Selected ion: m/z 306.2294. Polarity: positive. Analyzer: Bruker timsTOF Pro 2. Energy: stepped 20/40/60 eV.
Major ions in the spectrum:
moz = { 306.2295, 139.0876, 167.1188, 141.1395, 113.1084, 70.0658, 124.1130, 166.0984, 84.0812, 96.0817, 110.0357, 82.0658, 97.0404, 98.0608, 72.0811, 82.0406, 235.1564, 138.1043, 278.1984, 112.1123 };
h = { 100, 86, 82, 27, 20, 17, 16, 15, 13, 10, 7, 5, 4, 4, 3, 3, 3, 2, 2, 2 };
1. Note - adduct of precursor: [M+H]+
2. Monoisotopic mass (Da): 305.2216
3. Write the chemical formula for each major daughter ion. 167.1188 C9H15N2O+; 166.0984 C8H12N3O+; 141.1395 C8H17N2+; 139.0876 C7H11N2O+; 124.1130 C8H14N+; 113.1084 C6H13N2+; 84.0812 C5H10N+; 70.0658 C4H8N+
4. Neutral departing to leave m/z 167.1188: C7H13N3
5. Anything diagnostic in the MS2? 70.0658 = pyrrolinium (proline/pyrrolidine immonium)
6. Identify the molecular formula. C16H27N5O
7. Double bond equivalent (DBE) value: 6
8. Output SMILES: CC(C)Cn1cc(NC(=O)N2CCC(N3CCCC3)C2)cn1
